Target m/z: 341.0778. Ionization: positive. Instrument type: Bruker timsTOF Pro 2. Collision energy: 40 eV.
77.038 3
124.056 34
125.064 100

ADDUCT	[M+H]+
NEUTRAL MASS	340.0693
FORMULA	C15H14F2N2O3S
PRECURSOR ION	C15H15F2N2O3S+
SMILES	CC(=O)Nc1cc(S(=O)(=O)N(C)c2ccccc2F)ccc1F
